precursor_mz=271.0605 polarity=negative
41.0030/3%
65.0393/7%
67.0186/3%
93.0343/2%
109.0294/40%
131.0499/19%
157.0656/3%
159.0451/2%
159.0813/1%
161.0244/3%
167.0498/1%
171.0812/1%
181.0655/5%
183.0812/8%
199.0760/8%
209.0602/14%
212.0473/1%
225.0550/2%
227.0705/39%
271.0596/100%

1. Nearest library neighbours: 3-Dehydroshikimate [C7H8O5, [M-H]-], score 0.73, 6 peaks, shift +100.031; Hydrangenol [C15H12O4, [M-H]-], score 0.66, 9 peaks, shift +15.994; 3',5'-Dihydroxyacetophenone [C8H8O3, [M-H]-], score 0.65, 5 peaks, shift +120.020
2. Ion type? [M-H]-
3. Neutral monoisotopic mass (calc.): 272.0685
4. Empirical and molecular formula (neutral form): C15H12O5
5. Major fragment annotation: 227.0705 C14H11O3-, 131.0499 C9H7O-, 109.0294 C6H5O2-
6. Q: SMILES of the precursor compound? Cc1cc(O)c2c(c1)C(=O)OC2c1c(O)cccc1O
7. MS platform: Orbitrap ID-X
8. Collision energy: stepped or merged NCE 20/30/60
